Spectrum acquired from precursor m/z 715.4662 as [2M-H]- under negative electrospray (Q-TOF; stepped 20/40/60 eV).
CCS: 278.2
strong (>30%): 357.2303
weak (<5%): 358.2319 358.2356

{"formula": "C20H30N4O2", "fragments": "357.2303 C20H29N4O2-"}
